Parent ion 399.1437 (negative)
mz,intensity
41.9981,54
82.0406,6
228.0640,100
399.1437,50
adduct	[M-H]-
formula	C21H19F3N4O
fragments	228.0640 C11H9F3NO-, 82.0406 C3H4N3-, 41.9981 CNO-
smiles	Cc1nc(C(NC(=O)C2CC2c2ccc(C(F)(F)F)cc2)c2ccccc2)n[nH]1
instrument	Orbitrap ID-X
collision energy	NCE 20/30/60 merged
